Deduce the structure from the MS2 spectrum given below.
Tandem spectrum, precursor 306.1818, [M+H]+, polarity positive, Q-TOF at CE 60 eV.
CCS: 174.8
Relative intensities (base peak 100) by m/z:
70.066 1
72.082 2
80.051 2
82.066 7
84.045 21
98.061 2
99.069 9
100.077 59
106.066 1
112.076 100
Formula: C16H23N3O3
Smiles: C(N)(=O)C1C(C)OCCN1CC(=O)Nc1cccc(CC)c1
